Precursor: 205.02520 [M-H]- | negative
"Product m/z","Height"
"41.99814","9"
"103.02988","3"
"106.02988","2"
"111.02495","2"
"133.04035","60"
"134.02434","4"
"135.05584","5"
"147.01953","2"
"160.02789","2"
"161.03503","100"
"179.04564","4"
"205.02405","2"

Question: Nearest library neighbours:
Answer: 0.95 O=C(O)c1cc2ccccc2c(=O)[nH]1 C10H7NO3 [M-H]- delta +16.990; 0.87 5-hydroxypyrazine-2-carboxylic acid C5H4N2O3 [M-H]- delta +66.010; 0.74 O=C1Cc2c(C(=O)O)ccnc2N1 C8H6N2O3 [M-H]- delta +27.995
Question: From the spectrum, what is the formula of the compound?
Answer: C9H6N2O4
Question: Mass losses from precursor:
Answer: CO2 (carbon dioxide) to 161.03503
Question: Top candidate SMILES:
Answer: O=C(O)CN1C(=O)c2ccncc2C1=O
Question: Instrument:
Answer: Orbitrap ID-X
Question: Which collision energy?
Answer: NCE 15/20/60 merged
